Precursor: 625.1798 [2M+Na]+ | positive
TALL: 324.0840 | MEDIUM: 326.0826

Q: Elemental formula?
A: C14H17F2NO2S
Q: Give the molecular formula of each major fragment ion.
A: 324.0840 C14H17F2NNaO2S+
Q: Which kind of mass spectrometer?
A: Bruker timsTOF Pro 2
Q: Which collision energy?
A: stepped 20/40/60 eV
Q: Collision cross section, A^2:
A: 244.3
